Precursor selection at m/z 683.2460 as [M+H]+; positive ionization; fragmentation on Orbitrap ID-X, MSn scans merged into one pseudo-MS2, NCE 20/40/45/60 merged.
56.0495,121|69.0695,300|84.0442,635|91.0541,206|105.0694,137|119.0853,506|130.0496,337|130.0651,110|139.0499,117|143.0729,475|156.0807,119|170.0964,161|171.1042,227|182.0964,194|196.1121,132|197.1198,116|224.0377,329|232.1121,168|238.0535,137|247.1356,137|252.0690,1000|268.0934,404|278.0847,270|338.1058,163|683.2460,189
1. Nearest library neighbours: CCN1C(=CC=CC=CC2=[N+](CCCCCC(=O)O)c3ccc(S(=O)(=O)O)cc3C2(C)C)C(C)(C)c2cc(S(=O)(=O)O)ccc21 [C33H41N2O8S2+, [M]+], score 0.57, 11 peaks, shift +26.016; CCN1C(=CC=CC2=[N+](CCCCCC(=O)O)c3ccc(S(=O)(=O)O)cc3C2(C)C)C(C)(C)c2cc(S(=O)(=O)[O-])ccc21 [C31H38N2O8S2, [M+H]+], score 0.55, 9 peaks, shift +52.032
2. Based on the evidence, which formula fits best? C35H42N2O8S2
3. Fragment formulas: 252.0690 C12H14NO3S+; 224.0377 C10H10NO3S+; 143.0729 C10H9N+; 119.0853 C9H11+; 69.0695 C5H9+
4. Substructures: carboxylic acid; aniline nitrogen; sulfonic acid; benzene ring
5. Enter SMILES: CCN1C(=CC=CC=CC=CC2=[N+](CCCCCC(=O)O)c3ccc(S(=O)(=O)O)cc3C2(C)C)C(C)(C)c2cc(S(=O)(=O)[O-])ccc21
